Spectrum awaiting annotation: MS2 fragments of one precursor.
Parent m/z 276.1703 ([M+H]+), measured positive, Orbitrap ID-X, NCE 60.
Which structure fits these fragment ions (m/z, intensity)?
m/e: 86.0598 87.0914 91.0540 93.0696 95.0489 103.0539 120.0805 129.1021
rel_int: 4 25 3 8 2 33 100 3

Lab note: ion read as [M+H]+, so M = 276.1703 - 1.0073 = 275.1630 Da.
Within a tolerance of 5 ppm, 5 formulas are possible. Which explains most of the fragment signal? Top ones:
C15H21N3O2 -1.3 ppm, 100%
C10H22ClN7 +1.8 ppm, 19%
C10H21F4N3O +3.4 ppm, 14%
C8H21N9S -3.8 ppm, 76%
C8H18FN9O +4.3 ppm, 82%
Result: C15H21N3O2 explains the most MS/MS signal at -1.3 ppm, RDBE 7.
With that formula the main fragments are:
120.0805 C8H10N+, loss of C7H12N2O2; phenylalanine immonium
103.0539 C8H7+, loss of C7H15N3O2
93.0696 C7H9+, loss of C8H13N3O2
87.0914 C4H11N2+, loss of C11H11NO2
86.0598 C4H8NO+, loss of C11H14N2O
Output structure CC(=O)N1CCN(C(=O)C(N)Cc2ccccc2)CC1, formula C15H21N3O2.
